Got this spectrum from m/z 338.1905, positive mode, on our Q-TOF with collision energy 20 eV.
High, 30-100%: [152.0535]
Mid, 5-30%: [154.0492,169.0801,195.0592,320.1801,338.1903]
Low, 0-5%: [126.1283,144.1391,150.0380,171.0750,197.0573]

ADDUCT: [M+H]+
FORMULA: C17H27N3O2S
SMILES: C(NC(=O)NC(c1ncc(C)s1)C1CC1)C1(O)CCCCCC1
NAME: 3-[cyclopropyl(5-methyl-1,3-thiazol-2-yl)methyl]-1-[(1-hydroxycycloheptyl)methyl]urea
